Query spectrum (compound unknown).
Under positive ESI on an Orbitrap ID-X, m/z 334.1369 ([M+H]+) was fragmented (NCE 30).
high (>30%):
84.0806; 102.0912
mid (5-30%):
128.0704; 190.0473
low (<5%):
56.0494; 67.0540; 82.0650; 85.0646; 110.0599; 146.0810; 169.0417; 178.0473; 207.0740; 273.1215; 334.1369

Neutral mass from [M+H]+: 334.1369 - 1.0073 = 333.1296 Da.
Mass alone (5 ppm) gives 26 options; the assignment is C14H18F3N3O3, error -1.2 ppm, RDBE 6.
So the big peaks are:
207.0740 C8H10F3N2O+, loss of C6H9NO2
190.0473 C8H7F3NO+, loss of C6H12N2O2
128.0704 C6H10NO2+, loss of C8H9F3N2O
110.0599 C6H8NO+, loss of C8H11F3N2O2
102.0912 C5H12NO+, loss of C9H7F3N2O2
84.0806 C5H10N+, loss of C9H9F3N2O3; tetrahydropyridinium (piperidine type)
56.0494 C3H6N+, loss of C11H13F3N2O3
Rough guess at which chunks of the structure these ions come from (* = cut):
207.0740 *NCc1cccnc1OCC(F)(F)F
190.0473 *Cc1cccnc1OCC(F)(F)F
128.0704 *C(=O)N1CCCC(O)C1
110.0599 *C(=O)N1CCCC(*)C1
The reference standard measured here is 3-hydroxy-N-{[2-(2,2,2-trifluoroethoxy)pyridin-3-yl]methyl}piperidine-1-carboxamide, C14H18F3N3O3, O=C(NCc1cccnc1OCC(F)(F)F)N1CCCC(O)C1.
